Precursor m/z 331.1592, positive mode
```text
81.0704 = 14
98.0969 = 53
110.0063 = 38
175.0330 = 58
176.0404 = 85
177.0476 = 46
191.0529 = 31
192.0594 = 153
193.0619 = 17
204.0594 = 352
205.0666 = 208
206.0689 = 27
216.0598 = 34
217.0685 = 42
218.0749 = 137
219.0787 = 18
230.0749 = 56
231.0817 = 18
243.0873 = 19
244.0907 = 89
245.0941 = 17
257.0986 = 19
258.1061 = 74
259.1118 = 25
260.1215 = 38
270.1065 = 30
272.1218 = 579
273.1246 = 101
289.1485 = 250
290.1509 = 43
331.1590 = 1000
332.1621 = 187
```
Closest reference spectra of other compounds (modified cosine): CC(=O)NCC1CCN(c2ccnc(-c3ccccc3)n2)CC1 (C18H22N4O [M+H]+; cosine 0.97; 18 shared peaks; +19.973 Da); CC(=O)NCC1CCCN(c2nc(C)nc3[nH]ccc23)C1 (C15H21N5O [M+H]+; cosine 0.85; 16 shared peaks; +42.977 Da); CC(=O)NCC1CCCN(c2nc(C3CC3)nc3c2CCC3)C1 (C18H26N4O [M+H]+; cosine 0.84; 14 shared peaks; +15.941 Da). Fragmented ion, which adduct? [M+H]+. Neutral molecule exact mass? 330.1514. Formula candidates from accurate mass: C17H22N4OS (+1.5 ppm), C12H17F3N8 (-2.7 ppm), C15H29Cl2FO2 (-2.8 ppm); 45 CHNOPSFCl formulas within 10 ppm. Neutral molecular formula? C17H22N4OS. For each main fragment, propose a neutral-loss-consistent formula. 289.1485 C15H21N4S+, 272.1218 C15H18N3S+, 258.1061 C14H16N3S+, 244.0907 C13H14N3S+, 218.0749 C11H12N3S+, 204.0594 C10H10N3S+, 192.0594 C9H10N3S+, 176.0404 C9H8N2S+. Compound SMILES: C1(CNC(C)=O)CCN(c2cc(C)nc(-c3cccs3)n2)CC1. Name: N-({1-[6-methyl-2-(thiophen-2-yl)pyrimidin-4-yl]piperidin-4-yl}methyl)acetamide. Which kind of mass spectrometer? Bruker timsTOF Pro 2. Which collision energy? 40 eV. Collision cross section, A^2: 182.8.
